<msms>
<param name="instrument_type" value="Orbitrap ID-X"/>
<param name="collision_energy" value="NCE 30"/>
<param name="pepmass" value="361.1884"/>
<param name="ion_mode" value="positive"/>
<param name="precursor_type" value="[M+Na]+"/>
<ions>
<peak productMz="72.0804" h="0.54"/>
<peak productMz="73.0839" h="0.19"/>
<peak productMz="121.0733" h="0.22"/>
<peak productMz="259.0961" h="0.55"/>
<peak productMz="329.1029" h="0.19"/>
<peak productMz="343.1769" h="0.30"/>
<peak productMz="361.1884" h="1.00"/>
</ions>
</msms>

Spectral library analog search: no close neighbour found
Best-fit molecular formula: C21H26N2O2
Can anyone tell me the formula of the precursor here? C21H26N2NaO2+
Inferred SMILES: Cc1cccc(C(O)(C(=O)NN2CCCCC2)c2cccc(C)c2)c1
